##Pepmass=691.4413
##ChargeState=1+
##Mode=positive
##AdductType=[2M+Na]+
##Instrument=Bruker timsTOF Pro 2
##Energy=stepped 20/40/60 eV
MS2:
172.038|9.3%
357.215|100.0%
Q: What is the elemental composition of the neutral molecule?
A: C19H30N2O3
Q: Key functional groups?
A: amide, alcohol, pyridine
Q: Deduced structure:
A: Cc1cc(C)c(C(=O)NCC2(O)CCC(C(C)(C)C)CC2)c(=O)[nH]1
Q: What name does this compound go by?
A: N-[(4-tert-butyl-1-hydroxycyclohexyl)methyl]-4,6-dimethyl-2-oxo-1,2-dihydropyridine-3-carboxamide
